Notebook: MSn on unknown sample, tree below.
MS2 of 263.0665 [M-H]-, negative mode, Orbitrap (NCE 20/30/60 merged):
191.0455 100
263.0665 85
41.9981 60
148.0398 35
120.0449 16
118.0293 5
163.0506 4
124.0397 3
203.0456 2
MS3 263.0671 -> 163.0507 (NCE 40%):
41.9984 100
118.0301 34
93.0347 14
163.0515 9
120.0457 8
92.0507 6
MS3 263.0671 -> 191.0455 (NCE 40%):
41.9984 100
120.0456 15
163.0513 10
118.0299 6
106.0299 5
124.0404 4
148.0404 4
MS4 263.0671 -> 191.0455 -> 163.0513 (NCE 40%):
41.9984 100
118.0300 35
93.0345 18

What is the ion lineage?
C12H11N2O5- -(C4H4O3)-> C8H7N2O2-
C12H11N2O5- -(C3H4O2)-> C9H7N2O3- -(CO)-> C8H7N2O2-
Question: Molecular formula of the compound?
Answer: C12H12N2O5
Question: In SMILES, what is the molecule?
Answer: O=C(O)CCNC(=O)c1ccc2c(c1)OCC(=O)N2
